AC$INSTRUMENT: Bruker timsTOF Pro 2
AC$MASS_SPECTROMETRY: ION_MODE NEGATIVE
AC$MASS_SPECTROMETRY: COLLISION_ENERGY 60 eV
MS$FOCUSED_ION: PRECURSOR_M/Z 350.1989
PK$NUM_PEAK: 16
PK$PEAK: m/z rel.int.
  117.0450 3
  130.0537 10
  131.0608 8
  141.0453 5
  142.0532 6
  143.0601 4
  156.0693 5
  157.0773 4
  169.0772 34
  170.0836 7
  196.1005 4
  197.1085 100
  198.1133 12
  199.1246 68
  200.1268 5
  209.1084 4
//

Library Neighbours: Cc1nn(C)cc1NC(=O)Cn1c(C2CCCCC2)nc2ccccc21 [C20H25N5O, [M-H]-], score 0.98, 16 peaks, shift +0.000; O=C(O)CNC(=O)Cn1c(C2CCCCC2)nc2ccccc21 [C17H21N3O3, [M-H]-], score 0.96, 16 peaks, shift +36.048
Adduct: [M-H]-
Formula: C20H25N5O
Name: 2-(2-cyclohexyl-1H-1,3-benzodiazol-1-yl)-N-(1,5-dimethyl-1H-pyrazol-4-yl)acetamide
Smiles: Cc1c(NC(=O)Cn2c(C3CCCCC3)nc3ccccc32)cnn1C
